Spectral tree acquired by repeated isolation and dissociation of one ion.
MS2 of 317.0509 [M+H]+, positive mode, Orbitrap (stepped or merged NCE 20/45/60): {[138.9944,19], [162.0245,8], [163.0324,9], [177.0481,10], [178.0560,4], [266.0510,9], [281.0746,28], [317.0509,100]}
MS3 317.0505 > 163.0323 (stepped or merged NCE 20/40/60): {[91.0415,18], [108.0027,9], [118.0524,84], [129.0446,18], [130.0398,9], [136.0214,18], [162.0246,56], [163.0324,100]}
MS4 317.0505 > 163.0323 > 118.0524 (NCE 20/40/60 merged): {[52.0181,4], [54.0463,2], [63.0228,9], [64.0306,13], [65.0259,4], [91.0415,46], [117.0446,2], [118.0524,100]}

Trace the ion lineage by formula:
C16H14ClN2OS+ -(C8H7ClO)-> C8H7N2S+ -(CHS)-> C7H6N2+
formula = C16H13ClN2OS
smiles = C(=O)(c1cccc(Cl)c1)c1sc2nc(C)cc(C)c2c1N
